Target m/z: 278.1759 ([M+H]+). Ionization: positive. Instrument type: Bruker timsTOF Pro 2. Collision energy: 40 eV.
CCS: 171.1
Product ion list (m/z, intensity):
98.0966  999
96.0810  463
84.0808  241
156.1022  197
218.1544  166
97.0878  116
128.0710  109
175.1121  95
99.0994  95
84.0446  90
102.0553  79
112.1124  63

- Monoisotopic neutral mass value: 277.1678
- Which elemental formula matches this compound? C16H23NO3
- Annotate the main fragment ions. 218.1544 C14H20NO+, 175.1121 C12H15O+, 156.1022 C8H14NO2+, 128.0710 C6H10NO2+, 98.0966 C6H12N+, 96.0810 C6H10N+, 84.0808 C5H10N+, 84.0446 C4H6NO+
- Please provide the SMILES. C1CN(CCC(=O)O)CCC1Oc1cc(C)ccc1C
